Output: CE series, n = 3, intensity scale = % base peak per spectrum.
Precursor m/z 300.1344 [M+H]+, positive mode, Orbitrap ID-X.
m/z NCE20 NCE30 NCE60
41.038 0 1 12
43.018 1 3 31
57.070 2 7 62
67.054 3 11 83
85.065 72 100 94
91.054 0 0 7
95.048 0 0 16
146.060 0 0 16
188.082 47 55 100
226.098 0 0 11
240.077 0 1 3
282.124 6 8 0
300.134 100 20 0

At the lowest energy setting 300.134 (C16H18N3O3+) is the base peak; at the highest, 188.082 (C10H10N3O+) is.
Major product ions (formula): 226.098 C13H12N3O+, 188.082 C10H10N3O+, 95.048 C4H5N3+, 85.065 C5H9O+, 67.054 C5H7+, 57.070 C4H9+, 43.018 C2H3O+, 41.038 C3H5+. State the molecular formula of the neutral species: C16H17N3O3. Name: N-(5-phenoxypyrimidin-2-yl)oxane-2-carboxamide. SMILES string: O=C(Nc1ncc(Oc2ccccc2)cn1)C1CCCCO1.
